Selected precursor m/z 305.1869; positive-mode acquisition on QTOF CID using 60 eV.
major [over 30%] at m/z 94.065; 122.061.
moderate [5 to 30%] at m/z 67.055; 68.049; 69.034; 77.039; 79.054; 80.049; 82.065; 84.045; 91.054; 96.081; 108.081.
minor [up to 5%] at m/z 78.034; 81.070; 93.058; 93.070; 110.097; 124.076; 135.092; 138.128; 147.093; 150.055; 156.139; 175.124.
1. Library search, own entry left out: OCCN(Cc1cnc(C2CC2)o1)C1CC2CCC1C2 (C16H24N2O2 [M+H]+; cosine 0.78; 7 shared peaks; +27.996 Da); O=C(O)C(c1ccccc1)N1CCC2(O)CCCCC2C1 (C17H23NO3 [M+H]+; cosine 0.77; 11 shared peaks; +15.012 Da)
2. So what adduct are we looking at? [M+H]+
3. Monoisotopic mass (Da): 304.1787
4. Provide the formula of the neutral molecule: C17H24N2O3
5. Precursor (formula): C17H25N2O3+
6. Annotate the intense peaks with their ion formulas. 122.061 C7H8NO+, 96.081 C6H10N+, 94.065 C6H8N+
7. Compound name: 8-(2-cyclopropyl-4-methyl-1,3-oxazole-5-carbonyl)-1-oxa-8-azaspiro[5.5]undecane
8. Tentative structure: Cc1nc(C2CC2)oc1C(=O)N1CCCC2(CCCCO2)C1
